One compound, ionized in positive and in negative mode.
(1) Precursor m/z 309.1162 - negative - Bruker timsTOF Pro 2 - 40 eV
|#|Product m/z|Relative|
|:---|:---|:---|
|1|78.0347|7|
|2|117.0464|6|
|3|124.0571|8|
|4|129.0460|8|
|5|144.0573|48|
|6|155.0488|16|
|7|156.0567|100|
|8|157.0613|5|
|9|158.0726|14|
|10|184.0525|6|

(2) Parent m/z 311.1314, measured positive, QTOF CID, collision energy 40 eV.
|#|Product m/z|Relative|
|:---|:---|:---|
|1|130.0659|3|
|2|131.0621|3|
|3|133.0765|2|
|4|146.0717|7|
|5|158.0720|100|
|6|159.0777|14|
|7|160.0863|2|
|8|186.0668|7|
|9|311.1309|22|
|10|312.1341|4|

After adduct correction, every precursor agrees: 310.1235 from 309.1162 as [M-H]-; 310.1241 from 311.1314 as [M+H]+.
- Best-fit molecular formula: C17H15FN4O
- Identify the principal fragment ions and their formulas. from the [M-H]- precursor, 158.0726 C9H8N3-, 156.0567 C9H6N3-, 144.0573 C8H6N3-, 129.0460 C8H5N2-, 124.0571 C7H7FN-
- Structure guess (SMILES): Cc1ccc(NC(=O)Cn2nccc2-c2ccncc2)cc1F
